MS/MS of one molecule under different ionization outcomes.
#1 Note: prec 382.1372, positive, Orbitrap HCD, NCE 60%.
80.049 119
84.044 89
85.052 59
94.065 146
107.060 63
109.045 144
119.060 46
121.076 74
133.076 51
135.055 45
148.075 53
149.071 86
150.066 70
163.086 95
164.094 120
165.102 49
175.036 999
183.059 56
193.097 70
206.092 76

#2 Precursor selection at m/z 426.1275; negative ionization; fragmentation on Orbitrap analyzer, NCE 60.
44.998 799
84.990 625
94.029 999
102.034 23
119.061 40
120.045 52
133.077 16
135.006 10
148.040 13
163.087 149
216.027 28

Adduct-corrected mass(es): 381.1299 from 382.1372 as [M+H]+; 381.1293 from 426.1275 as [M+HCOO]-.
Q: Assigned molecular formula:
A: C18H18F3N3O3
Q: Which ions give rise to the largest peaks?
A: from the [M+H]+ precursor, 175.036 C8H6F3O+; 164.094 C9H12N2O+; 163.086 C9H11N2O+; 94.065 C6H8N+; 80.049 C5H6N+
Q: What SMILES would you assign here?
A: O=C(NCc1ccc(OC(F)(F)F)cc1)c1cncc(N2CCOCC2)c1
